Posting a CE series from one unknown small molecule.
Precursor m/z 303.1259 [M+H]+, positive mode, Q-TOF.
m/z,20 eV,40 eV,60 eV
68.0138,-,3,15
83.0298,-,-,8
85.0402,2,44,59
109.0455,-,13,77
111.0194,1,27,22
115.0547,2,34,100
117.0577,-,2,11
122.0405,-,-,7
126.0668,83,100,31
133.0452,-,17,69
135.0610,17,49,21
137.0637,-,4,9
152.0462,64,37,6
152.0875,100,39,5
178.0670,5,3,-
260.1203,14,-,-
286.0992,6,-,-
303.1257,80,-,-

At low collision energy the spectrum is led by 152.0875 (C9H11FN+); at high energy, 115.0547 (C9H7+) takes over.
Formula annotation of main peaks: 152.0875 C9H11FN+, 152.0462 C6H6N3O2+, 135.0610 C9H8F+, 133.0452 C9H6F+, 115.0547 C9H7+, 109.0455 C7H6F+. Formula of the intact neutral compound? C15H15FN4O2. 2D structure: COc1cc(NC(=O)NC2(c3ccccc3F)CC2)ncn1.
